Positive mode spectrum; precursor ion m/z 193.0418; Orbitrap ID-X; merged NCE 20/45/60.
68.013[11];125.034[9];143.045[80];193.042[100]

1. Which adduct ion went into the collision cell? [M+H]+
2. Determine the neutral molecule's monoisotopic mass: 192.0346
3. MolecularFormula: C6H6F2N2O3
4. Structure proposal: Cn1nc(C(=O)O)cc1OC(F)F
